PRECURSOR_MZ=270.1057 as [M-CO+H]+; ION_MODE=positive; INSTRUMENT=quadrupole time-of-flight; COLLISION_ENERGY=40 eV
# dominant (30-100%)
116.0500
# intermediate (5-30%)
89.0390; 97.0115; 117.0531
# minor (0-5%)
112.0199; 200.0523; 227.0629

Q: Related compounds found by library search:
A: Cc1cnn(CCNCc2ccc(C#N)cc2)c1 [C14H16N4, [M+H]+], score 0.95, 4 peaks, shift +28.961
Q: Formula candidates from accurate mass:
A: C16H15N3OS (-0.8 ppm), C21H12FN (-6.9 ppm), C15H20ClNOS (-7.0 ppm); 35 CHNOPSFCl formulas within 10 ppm
Q: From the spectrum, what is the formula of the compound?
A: C16H15N3OS
Q: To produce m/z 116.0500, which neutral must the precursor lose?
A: C7H10N2S
Q: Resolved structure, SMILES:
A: N#Cc1cccc(CN2CCNC(=O)C2c2cccs2)c1
